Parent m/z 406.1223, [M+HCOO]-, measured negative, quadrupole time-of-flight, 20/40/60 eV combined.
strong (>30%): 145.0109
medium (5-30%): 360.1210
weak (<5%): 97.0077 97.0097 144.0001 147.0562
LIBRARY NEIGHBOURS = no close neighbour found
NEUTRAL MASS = 361.1238
CANDIDATE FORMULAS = C18H17F2N3O3 (+0.8 ppm), C14H26Cl2FNO4 (+5.0 ppm), C18H20FN3O2S (-5.3 ppm); 87 CHNOPSFCl formulas within 10 ppm
FORMULA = C18H17F2N3O3
FRAGMENTS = 147.0562 C8H7N2O-, 145.0109 C6H3F2O2-, 97.0097 C5H2FO-
SMILES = Cc1cnccc1CNC(=O)N1CC2Oc3c(F)ccc(F)c3OC2C1
